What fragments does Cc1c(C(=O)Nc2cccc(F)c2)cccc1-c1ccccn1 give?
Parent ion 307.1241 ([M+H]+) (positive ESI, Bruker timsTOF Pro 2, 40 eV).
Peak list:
196.077 | 1.000
168.081 | 0.457
167.074 | 0.384
170.097 | 0.134
110.041 | 0.064
138.036 | 0.032
CCS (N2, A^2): 179.8
